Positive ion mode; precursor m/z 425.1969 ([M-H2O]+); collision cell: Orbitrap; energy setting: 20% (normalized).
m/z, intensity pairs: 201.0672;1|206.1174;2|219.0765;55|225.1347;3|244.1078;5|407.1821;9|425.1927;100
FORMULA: C24H25N7O2
